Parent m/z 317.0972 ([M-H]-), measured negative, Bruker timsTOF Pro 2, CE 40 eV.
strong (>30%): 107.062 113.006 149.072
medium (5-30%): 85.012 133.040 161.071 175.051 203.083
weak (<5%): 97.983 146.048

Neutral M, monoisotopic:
318.1038
What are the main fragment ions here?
203.083 C11H11N2O2-, 175.051 C9H7N2O2-, 161.071 C9H9N2O-, 149.072 C8H9N2O-, 133.040 C7H5N2O-, 113.006 C5H5OS-, 107.062 C6H7N2-, 85.012 C4H5S-
Determine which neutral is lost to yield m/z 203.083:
C5H6OS
Which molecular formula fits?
C16H18N2O3S
What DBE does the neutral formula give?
9
Structure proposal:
CC(=O)Nc1cccc(NC(=O)C(C)Sc2ccoc2C)c1
